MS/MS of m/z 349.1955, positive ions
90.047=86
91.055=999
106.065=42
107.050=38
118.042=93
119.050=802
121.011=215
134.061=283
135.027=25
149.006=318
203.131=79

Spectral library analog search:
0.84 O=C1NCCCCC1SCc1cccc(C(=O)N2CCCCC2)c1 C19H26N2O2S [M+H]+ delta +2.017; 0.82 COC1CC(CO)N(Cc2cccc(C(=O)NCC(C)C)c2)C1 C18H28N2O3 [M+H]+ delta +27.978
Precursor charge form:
[M+H]+
Which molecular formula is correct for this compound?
C19H28N2O2S
Major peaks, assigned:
149.006 C8H5OS+, 134.061 C8H8NO+, 121.011 C7H5S+, 119.050 C8H7O+, 91.055 C7H7+
Do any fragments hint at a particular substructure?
91.055 = benzyl/tropylium
Give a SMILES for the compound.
C(=O)(c1cccc(CSCC(=O)NC(C)(C)C)c1)N1CCCCC1
Which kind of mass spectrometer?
Bruker timsTOF Pro 2
Energy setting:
60 eV
Collision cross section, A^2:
184.3
